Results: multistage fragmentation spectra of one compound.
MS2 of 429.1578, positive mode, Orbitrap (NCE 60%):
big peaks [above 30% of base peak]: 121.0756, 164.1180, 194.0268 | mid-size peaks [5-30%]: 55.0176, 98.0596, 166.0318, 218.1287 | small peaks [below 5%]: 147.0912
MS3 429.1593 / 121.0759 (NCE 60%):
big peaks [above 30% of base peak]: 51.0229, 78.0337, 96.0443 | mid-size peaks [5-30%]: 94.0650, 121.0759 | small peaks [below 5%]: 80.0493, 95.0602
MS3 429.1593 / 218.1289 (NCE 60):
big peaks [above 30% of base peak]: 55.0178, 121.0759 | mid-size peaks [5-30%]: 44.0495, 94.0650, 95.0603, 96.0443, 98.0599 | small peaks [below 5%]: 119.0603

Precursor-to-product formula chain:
C21H25N4O4S+, minus C14H16N2O4S gives C7H9N2+
C21H25N4O4S+, minus C9H9NO3S gives C12H16N3O+
1. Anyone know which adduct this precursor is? [M+H]+
2. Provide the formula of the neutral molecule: C21H24N4O4S
3. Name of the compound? 1-METHYL-5-{3-OXO-3-[4-(PYRIDIN-2-YL)PIPERAZIN-1-YL]PROPANESULFONYL}-2,3-DIHYDRO-1H-INDOL-2-ONE
4. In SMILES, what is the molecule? CN1C(=O)Cc2cc(S(=O)(=O)CCC(=O)N3CCN(c4ccccn4)CC3)ccc21
